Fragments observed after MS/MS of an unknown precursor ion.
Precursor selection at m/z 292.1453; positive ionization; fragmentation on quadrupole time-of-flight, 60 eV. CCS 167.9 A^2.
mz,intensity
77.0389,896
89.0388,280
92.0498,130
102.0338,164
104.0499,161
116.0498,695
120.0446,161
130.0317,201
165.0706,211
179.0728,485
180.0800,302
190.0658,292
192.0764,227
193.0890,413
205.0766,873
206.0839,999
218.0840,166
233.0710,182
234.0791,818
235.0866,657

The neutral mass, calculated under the [M+H]+ assumption, is 292.1453 - 1.0073 = 291.1380 Da.
Accurate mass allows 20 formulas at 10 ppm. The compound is C18H17N3O (+3.0 ppm, 12 rings plus double bonds).
Proposed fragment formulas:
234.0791 C15H10N2O+, loss of C3H8N
206.0839 C14H10N2+, loss of C4H8NO
205.0766 C14H9N2+, loss of C4H9NO
116.0498 C8H6N+, loss of C10H12N2O
77.0389 C6H5+, loss of C12H13N3O; phenyl
Parts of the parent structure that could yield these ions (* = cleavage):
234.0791 *C(=O)c1ccccc1NCc1ccccc1C#N
206.0839 *c1ccccc1NCc1ccccc1C#N
205.0766 *c1ccccc1NCc1ccccc1C#N
116.0498 *Cc1ccccc1C#N
Answer: 2-{[(2-cyanophenyl)methyl]amino}-N-cyclopropylbenzamide; C18H17N3O; N#Cc1ccccc1CNc1ccccc1C(=O)NC1CC1
